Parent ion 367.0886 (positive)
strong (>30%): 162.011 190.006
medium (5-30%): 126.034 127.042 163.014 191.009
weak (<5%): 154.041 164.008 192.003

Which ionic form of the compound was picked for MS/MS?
[M+H]+
MONOISOTOPIC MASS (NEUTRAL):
366.0805
Proposed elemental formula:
C17H19ClN2O3S
Annotate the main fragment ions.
190.006 C10H5ClNO+, 162.011 C9H5ClN+, 126.034 C9H4N+
Neutral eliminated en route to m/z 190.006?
C7H15NO2S
What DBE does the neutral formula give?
9
In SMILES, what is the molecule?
CC1(C)CCN(C(=O)c2ccc(Cl)c3cccnc23)CCS1(=O)=O
Which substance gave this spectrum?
4-(5-chloroquinoline-8-carbonyl)-7,7-dimethyl-1lambda6,4-thiazepane-1,1-dione
MS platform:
Bruker timsTOF Pro 2
Which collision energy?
60 eV
CCS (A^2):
178.1
